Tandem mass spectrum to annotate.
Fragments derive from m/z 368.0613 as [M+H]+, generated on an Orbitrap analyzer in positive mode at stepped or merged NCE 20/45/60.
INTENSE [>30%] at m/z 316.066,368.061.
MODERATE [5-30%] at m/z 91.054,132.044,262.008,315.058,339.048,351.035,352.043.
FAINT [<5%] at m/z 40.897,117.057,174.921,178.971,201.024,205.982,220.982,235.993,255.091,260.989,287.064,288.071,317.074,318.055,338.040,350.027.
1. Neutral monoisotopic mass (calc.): 367.0546
2. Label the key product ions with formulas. 352.043 C19H13ClN2OS+, 351.035 C19H12ClN2OS+, 315.058 C19H11N2OS+, 287.064 C18H11N2S+, 91.054 C7H7+
3. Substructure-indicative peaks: 91.054 = benzyl/tropylium
4. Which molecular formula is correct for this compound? C19H14ClN3OS
5. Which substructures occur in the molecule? benzene ring, thiophene, pyrimidine, aryl chloride
6. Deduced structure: Nn1c(Cc2ccccc2)nc2scc(-c3ccc(Cl)cc3)c2c1=O
